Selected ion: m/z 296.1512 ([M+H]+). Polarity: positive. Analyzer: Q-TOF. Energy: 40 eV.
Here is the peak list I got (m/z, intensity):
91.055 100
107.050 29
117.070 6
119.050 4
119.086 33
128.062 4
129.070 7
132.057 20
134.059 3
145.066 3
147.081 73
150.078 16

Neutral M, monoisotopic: 295.1433. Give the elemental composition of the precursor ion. C16H18N5O+. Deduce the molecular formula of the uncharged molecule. C16H17N5O. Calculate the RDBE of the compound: 11. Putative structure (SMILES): Cc1cc(NCC2CCOc3ccccc32)n2ncnc2n1. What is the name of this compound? N-[(3,4-dihydro-2H-1-benzopyran-4-yl)methyl]-5-methyl-[1,2,4]triazolo[1,5-a]pyrimidin-7-amine.
